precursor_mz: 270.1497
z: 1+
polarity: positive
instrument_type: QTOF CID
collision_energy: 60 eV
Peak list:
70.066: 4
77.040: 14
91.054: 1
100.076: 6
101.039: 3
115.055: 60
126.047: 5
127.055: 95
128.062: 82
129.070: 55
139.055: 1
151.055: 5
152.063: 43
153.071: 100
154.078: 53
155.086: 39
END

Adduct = [M+H]+
Neutral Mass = 269.1416
Precursor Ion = C17H20NO2+
Fragments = 153.071 C12H9+, 128.062 C10H8+, 127.055 C10H7+
Diagnostic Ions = 77.040 = phenyl, 70.066 = pyrrolinium (proline/pyrrolidine immonium)
Formula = C17H19NO2
Rdbe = 9
Groups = carboxylic acid, tertiary amine, benzene ring, pyrrolidine
Smiles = O=C(O)C1CCCN1CCc1ccc2ccccc2c1
